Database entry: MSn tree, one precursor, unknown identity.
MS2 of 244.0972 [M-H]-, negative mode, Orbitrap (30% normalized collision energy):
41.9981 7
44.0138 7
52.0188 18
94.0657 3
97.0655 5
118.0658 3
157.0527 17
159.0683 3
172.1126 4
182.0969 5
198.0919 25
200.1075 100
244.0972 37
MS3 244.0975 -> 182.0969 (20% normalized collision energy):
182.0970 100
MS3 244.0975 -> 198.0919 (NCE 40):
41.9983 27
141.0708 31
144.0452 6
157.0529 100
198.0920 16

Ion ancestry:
C14H14NO3- -(CH2O3)-> C13H12N-
C14H14NO3- -(CH2O2)-> C13H12NO-
formula	C14H15NO3
smiles	O=C(O)C1C2CCC(C2)N1C(=O)c1ccccc1
